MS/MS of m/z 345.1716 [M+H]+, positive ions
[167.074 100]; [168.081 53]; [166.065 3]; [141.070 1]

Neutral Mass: 344.1637
Formula: C21H20N4O
Fragments: 168.081 C12H10N+, 167.074 C12H9N+
Smiles: O=C1CCCN1c1ccc(NC(c2ccccc2)c2ccccn2)nc1
Instrument: Bruker timsTOF Pro 2
Collision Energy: 60 eV
Ccs: 186.2
